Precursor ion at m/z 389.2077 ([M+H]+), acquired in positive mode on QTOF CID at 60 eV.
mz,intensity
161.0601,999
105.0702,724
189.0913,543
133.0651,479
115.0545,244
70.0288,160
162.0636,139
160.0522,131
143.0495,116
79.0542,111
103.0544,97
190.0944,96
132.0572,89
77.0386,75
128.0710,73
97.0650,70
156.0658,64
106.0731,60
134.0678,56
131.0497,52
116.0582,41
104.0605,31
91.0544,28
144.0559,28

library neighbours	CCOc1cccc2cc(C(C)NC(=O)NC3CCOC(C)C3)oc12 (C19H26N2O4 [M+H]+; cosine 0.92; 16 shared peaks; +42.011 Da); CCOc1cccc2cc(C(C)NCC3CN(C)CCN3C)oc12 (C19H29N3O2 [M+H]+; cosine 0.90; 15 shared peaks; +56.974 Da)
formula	C21H28N2O5
diagnostic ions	77.0386 = phenyl
groups	urea, benzene ring, morpholine, furan
smiles	CCOc1cccc2cc(C(C)NC(=O)N3CCOC4(CCOCC4)C3)oc12
name	N-[1-(7-ethoxy-1-benzofuran-2-yl)ethyl]-1,9-dioxa-4-azaspiro[5.5]undecane-4-carboxamide
